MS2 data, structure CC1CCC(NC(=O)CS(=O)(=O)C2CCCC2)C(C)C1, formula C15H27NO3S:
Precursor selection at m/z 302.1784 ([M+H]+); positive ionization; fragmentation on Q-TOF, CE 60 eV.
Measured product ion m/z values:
112.0759 6 C6H10NO+
111.1177 6 C8H15+
109.1026 4 C8H13+
106.9807 5 C2H3O3S+
105.9966 65 C2H4NO2S+
98.0615 22 C5H8NO+
96.0455 17 C5H6NO+
95.0862 100 C7H11+
94.0756 3
93.0727 3
88.9687 3 C2HO2S+
84.0452 3 C4H6NO+
83.0746 4 C5H9N+
81.0704 18 C6H9+
80.0503 2 C5H6N+
79.0559 5
77.0413 5 C3H9S+
69.0711 64 C5H9+
67.0559 12 C5H7+
